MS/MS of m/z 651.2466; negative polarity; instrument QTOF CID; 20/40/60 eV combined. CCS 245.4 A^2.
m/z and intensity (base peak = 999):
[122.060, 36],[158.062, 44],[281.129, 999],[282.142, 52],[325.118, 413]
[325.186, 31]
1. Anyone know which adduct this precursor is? [2M-H]-
2. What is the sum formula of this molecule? C18H18N2O4
3. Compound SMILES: Cc1noc(C2CC2)c1C(=O)N1Cc2ccccc2C(C(=O)O)C1
